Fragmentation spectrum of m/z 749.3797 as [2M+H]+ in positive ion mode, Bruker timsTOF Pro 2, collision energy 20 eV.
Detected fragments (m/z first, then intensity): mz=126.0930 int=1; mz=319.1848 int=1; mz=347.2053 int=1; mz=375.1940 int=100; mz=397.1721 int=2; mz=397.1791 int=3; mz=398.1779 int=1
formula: C18H23FN6O2
smiles: c1cc(CC(C(=O)N2CCC(CC(N)=O)CC2)n2nnnc2C)ccc1F
